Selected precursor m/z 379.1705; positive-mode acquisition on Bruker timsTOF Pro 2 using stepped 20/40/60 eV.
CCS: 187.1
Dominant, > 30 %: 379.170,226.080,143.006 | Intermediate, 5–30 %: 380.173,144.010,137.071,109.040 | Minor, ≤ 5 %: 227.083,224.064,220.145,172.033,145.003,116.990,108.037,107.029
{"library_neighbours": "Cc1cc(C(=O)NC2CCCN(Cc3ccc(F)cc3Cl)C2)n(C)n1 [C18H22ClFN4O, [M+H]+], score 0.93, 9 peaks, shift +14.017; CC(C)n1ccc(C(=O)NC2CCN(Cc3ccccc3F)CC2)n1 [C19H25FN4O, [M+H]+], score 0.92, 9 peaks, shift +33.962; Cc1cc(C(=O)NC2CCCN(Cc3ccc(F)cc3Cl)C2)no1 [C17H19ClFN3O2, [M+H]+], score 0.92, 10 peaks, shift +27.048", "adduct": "[M+H]+", "formula": "C19H24ClFN4O", "fragments": "226.080 C12H14ClFN+; 143.006 C7H5ClF+; 137.071 C7H9N2O+", "groups": "amide, tertiary amine, benzene ring, piperidine, pyrazole, aryl fluoride, aryl chloride", "smiles": "Cc1cc(C(=O)NC2CCN(Cc3c(F)cccc3Cl)CC2)n(CC)n1"}
